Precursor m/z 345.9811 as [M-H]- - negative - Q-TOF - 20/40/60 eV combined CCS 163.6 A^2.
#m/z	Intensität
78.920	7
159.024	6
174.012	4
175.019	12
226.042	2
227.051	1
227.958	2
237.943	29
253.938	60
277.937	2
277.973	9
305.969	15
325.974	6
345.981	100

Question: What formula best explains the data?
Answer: C12H9BrF3N3O
Question: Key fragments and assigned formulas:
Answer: 305.969 C12H6BrFN3O-; 253.938 C8H2BrFN3O-; 175.019 C8H2FN3O-
Question: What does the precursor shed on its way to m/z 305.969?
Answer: F2H2
Question: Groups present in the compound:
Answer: amide; benzene ring; imidazole; aryl fluoride; aryl bromide
Question: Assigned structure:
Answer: O=C(Nc1nc2cc(Br)c(F)cc2[nH]1)C1(C(F)F)CC1
